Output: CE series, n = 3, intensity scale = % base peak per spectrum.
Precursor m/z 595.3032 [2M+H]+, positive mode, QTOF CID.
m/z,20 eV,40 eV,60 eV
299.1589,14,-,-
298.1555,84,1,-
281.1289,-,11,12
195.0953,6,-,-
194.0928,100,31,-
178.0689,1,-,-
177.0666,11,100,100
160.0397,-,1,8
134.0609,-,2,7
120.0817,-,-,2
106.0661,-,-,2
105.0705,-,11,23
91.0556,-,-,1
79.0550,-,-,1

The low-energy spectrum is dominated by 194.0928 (C9H12N3O2+), the high-energy spectrum by 177.0666 (C9H9N2O2+).
Formula: C17H19N3O2
Name: 3-({[(1-phenylethyl)carbamoyl]amino}methyl)benzamide
Smiles: CC(NC(=O)NCc1cccc(C(N)=O)c1)c1ccccc1
